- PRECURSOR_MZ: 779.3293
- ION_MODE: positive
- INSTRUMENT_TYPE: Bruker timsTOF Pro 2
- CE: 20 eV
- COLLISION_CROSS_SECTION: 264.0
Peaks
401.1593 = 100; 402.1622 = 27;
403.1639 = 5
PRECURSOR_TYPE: [2M+Na]+
What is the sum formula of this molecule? C21H22N4O3
Molecular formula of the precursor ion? C42H44N8NaO6+
